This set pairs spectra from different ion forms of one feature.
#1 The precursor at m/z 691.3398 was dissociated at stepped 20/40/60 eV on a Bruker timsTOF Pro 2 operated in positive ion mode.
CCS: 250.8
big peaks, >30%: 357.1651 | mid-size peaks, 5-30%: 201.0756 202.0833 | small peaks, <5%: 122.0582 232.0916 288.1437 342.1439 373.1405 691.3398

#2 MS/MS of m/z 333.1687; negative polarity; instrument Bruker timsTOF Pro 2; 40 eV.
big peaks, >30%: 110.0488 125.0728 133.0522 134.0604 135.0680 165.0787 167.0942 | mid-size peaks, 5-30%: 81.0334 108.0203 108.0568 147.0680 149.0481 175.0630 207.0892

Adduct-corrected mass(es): 334.1753 from 691.3398 as [2M+Na]+, 334.1760 from 333.1687 as [M-H]-.
{"formula": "C15H22N6O3", "fragments": "from the [M-H]- precursor, 167.0942 C7H11N4O-; 165.0787 C7H9N4O-; 135.0680 C6H7N4-; 133.0522 C6H5N4-; 125.0728 C6H9N2O-", "smiles": "COC1CC(c2ncn[nH]2)N(C(=O)COc2c(C)nn(C)c2C)C1"}
